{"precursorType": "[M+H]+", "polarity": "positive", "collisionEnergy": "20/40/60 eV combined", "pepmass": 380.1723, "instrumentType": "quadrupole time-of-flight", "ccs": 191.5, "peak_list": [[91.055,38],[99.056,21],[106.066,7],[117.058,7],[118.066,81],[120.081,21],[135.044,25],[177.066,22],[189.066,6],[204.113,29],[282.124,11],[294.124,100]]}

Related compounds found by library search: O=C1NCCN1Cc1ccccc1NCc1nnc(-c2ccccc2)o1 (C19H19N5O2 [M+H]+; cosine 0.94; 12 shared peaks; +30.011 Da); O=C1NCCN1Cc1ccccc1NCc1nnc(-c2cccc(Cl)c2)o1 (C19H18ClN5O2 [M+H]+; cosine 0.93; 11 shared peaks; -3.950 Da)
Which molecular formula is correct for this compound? C20H21N5O3
Key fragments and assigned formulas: 294.124 C17H16N3O2+; 118.066 C8H8N+; 91.055 C7H7+
What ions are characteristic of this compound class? 91.055 = benzyl/tropylium
Suggested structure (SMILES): COc1ccccc1-c1nnc(CNc2ccccc2CN2CCNC2=O)o1
